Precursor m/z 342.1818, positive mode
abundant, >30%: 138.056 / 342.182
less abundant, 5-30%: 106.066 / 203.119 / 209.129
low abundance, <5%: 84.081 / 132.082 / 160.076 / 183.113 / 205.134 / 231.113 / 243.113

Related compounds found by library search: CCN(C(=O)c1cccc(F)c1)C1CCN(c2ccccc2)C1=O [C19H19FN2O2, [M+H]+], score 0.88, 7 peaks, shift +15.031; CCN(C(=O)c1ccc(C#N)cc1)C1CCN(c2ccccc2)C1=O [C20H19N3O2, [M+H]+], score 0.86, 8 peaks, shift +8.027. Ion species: [M+H]+. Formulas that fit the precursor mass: C10H25FN7O3P (+1.4 ppm), C19H23N3O3 (+1.7 ppm), C14H24ClN7O (+4.2 ppm), C12H20FN9O2 (+6.2 ppm), C19H26ClF2N (+6.9 ppm); 40 CHNOPSFCl formulas within 10 ppm. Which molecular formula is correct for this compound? C19H23N3O3. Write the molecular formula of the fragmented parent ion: C19H24N3O3+. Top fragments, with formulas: 209.129 C11H17N2O2+; 203.119 C12H15N2O+; 138.056 C7H8NO2+; 132.082 C9H10N+; 106.066 C7H8N+. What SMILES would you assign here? CCN(C(=O)c1ncoc1C(C)C)C1CCN(c2ccccc2)C1=O. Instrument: Bruker timsTOF Pro 2. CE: 20 eV. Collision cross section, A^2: 183.2.
